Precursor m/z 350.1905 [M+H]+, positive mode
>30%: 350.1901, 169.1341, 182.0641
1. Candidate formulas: C18H27N3O2S (+2.4 ppm), C15H26ClF2N5 (-3.6 ppm), C17H26F3NO3 (-9.3 ppm); 38 CHNOPSFCl formulas within 10 ppm
2. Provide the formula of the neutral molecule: C18H27N3O2S
3. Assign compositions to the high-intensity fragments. 182.0641 C9H12NOS+; 169.1341 C9H17N2O+
4. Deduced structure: Cc1sc(CC(=O)N2CCC3(CCN(C)C3=O)CC2)nc1C(C)C
5. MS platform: Bruker timsTOF Pro 2
6. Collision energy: 20 eV
7. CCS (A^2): 181.9
